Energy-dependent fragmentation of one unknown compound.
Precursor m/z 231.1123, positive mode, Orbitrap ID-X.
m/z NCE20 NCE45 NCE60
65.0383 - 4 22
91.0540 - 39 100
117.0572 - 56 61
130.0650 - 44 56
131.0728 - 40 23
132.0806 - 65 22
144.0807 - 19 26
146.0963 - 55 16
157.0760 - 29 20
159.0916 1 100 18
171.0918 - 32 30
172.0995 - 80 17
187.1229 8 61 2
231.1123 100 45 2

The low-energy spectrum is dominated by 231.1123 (C13H15N2O2+), the high-energy spectrum by 91.0540 (C7H7+).
State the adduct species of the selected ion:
[M+H]+
Which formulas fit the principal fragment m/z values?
187.1229 C12H15N2+, 172.0995 C11H12N2+, 171.0918 C11H11N2+, 159.0916 C10H11N2+, 157.0760 C10H9N2+, 91.0540 C7H7+
Neutral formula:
C13H14N2O2
What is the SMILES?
CCc1c(C(=O)O)cnn1-c1ccc(C)cc1
